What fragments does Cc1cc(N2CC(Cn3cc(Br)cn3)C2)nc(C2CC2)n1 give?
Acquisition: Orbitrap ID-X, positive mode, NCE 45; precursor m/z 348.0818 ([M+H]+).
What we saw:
94.0649 (3)
119.0602 (4) C7H7N2+
120.0680 (3) C7H8N2+
133.0758 (8) C8H9N2+
135.0915 (3) C8H11N2+
150.1023 (37) C8H12N3+
158.9550 (15) C4H4BrN2+
162.1024 (100) C9H12N3+
187.1103 (2) C11H13N3+
190.1337 (5) C11H16N3+
198.9863 (47) C7H8BrN2+
202.1337 (22) C12H16N3+
348.0812 (22) C15H19BrN5+
